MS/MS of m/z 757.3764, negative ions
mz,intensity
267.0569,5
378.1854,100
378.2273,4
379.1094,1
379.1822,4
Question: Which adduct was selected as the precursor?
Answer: [2M-H]-
Question: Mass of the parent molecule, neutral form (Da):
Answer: 379.1930
Question: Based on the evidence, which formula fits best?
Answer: C19H29N3O3S
Question: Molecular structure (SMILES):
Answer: CN(C)C(=O)C1CCCC(NC2CCCc3ccc(S(N)(=O)=O)cc32)C1
Question: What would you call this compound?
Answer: N,N-dimethyl-3-[(7-sulfamoyl-1,2,3,4-tetrahydronaphthalen-1-yl)amino]cyclohexane-1-carboxamide
Question: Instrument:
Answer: Bruker timsTOF Pro 2
Question: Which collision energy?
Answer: 20 eV
Question: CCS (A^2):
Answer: 266.5
